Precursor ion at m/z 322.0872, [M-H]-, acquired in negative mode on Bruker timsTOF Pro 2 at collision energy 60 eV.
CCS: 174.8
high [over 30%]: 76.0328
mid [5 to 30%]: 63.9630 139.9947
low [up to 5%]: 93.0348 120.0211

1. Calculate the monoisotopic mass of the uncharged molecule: 323.0940
2. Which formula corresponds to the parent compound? C14H17N3O4S
3. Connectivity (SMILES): O=C(O)c1ccc(S(=O)(=O)Nc2c(C)nn(CC)c2C)cc1
